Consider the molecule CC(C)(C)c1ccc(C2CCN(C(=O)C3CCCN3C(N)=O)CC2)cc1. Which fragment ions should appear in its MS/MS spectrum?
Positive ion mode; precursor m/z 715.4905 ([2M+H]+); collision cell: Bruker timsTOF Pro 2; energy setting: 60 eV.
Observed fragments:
[218.1912 1.00, 341.2229 0.57, 315.2438 0.30, 113.0715 0.16, 244.1703 0.13, 70.0660 0.05, 141.0667 0.04]
CCS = 268.1
